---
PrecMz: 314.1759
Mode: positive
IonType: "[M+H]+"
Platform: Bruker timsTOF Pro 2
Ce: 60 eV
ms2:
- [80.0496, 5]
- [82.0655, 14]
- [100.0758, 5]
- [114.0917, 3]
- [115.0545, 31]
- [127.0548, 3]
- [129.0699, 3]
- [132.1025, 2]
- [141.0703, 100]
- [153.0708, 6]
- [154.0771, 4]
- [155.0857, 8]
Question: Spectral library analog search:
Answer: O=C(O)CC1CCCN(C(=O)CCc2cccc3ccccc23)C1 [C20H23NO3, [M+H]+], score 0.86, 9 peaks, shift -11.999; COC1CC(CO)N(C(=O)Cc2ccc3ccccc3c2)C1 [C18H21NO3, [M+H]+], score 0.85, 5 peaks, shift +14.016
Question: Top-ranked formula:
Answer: C19H23NO3
Question: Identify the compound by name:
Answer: 1-[(2S,4S)-2-(hydroxymethyl)-4-methoxypyrrolidin-1-yl]-3-(naphthalen-2-yl)propan-1-one
Question: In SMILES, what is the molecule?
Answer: COC1CC(CO)N(C(=O)CCc2ccc3ccccc3c2)C1
